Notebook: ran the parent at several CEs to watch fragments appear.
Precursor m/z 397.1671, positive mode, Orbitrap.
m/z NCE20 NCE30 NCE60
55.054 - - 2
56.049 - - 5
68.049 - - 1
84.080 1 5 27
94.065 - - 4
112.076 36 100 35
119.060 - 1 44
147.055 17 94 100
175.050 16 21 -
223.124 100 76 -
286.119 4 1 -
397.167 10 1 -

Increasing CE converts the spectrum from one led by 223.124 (C12H16FN2O+) to one led by 147.055 (C8H7N2O+).
Question: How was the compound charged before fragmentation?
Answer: [M+H]+
Question: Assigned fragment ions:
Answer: 223.124 C12H16FN2O+; 175.050 C9H7N2O2+; 147.055 C8H7N2O+; 119.060 C7H7N2+; 112.076 C6H10NO+; 84.080 C5H10N+
Question: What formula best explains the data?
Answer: C21H21FN4O3
Question: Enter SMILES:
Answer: O=C(Nc1cccc(F)c1)C1CCN(C(=O)Cn2c(=O)[nH]c3ccccc32)CC1
